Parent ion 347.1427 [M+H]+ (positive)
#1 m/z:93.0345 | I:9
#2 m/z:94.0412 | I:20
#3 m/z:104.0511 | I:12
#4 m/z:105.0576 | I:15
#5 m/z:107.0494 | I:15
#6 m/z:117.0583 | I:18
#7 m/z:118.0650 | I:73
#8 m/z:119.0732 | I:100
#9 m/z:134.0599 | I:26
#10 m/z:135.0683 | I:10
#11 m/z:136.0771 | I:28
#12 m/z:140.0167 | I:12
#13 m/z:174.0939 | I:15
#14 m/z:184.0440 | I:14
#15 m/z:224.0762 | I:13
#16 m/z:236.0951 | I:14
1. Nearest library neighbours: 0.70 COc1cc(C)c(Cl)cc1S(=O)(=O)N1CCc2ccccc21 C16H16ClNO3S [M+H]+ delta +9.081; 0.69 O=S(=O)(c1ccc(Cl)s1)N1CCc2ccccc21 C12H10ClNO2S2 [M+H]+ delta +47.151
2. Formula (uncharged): C18H22N2O3S
3. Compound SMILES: CCS(=O)(=O)c1ccc(N2CCN(c3ccc(O)cc3)CC2)cc1
4. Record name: 4-{4-[4-(ethanesulfonyl)phenyl]piperazin-1-yl}phenol
5. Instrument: Bruker timsTOF Pro 2
6. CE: 60 eV
7. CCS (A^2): 147.9
